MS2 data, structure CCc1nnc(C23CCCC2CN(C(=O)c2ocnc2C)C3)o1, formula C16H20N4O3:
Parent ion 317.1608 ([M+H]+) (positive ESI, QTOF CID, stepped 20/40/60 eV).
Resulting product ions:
ABUNDANT, above 30% of base peak: 234.1245 317.1613 | LESS ABUNDANT, 5-30%: 82.0294 93.0705 97.0400 110.0242 178.1022 191.1182 206.1295 | LOW ABUNDANCE, below 5%: 99.0558 114.0667 163.0870 177.1031 205.0975
